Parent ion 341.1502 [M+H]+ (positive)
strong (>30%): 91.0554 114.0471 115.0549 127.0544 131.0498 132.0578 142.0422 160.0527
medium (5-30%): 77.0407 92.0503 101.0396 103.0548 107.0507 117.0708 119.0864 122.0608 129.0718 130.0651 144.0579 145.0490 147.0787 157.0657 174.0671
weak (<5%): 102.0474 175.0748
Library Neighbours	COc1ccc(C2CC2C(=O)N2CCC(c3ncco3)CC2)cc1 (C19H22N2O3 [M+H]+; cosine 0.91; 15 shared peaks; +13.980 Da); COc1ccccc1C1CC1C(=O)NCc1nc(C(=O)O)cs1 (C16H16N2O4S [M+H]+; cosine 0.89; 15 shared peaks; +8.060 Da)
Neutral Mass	340.1423
Candidate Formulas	C14H23F3N2O2S (-0.9 ppm), C19H20N2O4 (+1.8 ppm), C11H21F5N2O4 (+2.3 ppm), C14H26F2N2OS2 (-7.5 ppm); 60 CHNOPSFCl formulas within 10 ppm
Formula	C19H20N2O4
Smiles	COc1ccc(C2CC2C(=O)Nc2cc(C(N)=O)ccc2OC)cc1
Name	4-methoxy-3-[2-(4-methoxyphenyl)cyclopropaneamido]benzamide
Instrument	Bruker timsTOF Pro 2
Collision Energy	60 eV
Ccs	214.3
